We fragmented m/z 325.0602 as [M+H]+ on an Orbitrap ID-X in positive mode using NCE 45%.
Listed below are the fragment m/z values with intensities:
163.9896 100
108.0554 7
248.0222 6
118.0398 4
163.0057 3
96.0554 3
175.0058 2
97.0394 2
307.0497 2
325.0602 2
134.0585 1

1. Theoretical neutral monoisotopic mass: 324.0526
2. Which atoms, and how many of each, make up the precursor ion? C15H10ClN6O+
3. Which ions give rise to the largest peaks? 163.9896 C8H3ClNO+, 163.0057 C8H4ClN2+
4. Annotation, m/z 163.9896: C8H3ClNO+
5. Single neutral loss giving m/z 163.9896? C7H7N5
6. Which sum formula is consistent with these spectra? C15H9ClN6O
7. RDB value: 14
8. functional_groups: amide; nitrile; benzene ring; pyrazole; pyrimidine; aryl chloride
9. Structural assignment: N#Cc1ccc(Cl)c(C(=O)Nc2cnn(-c3ncccn3)c2)c1
10. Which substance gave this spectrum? 2-chloro-5-cyano-N-[1-(pyrimidin-2-yl)-1H-pyrazol-4-yl]benzamide
